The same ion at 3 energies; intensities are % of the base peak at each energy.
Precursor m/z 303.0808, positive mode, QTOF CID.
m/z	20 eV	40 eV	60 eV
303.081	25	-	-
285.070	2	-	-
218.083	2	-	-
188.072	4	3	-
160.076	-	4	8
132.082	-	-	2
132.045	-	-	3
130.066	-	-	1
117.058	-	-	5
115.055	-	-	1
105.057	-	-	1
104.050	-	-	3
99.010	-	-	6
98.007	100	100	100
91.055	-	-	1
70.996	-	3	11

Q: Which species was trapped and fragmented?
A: [M+H]+
Q: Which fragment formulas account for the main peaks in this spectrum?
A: 98.007 C4H4NS+
Q: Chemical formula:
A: C15H14N2O3S
Q: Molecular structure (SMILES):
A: O=C(OCc1cncs1)c1cccc(N2CCCC2=O)c1
